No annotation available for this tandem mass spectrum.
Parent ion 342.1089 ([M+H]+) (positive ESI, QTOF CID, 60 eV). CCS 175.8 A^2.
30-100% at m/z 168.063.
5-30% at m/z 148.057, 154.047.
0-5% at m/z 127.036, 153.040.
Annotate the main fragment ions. 168.063 C9H8F2N+, 154.047 C8H6F2N+
Formula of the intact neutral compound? C15H17F2N3O2S
Annotated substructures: aniline nitrogen; sulfonamide; benzene ring; imidazole; aryl fluoride
Which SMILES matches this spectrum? CC(C)n1cnc(S(=O)(=O)N2CCCc3cc(F)cc(F)c32)c1
